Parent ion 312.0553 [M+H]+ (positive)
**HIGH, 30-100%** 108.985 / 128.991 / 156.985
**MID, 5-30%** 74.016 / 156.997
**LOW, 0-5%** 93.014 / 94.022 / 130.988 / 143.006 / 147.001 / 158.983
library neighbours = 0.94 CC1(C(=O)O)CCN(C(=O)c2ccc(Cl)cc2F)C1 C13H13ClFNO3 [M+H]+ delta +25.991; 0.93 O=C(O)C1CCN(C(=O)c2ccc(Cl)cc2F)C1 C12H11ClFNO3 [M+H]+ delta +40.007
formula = C13H11ClFN3O3
smiles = c1ccc(Cl)c(C(=O)N2CCOC(c3ncon3)C2)c1F
instrument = Bruker timsTOF Pro 2
collision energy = 60 eV
ccs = 158.4
